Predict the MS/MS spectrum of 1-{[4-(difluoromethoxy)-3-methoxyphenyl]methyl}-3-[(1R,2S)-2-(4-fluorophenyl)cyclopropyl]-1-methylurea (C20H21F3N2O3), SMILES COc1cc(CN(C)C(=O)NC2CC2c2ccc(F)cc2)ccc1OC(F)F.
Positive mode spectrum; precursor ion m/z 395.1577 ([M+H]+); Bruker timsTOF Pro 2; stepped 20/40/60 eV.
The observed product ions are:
m/z: 338.1374 244.0786 187.0572 137.0604 122.0368 94.0421
Height: 2 5 87 100 7 3
label: - [C11H12F2NO3+] - - [C7H6O2+] -
CCS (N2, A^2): 193.1
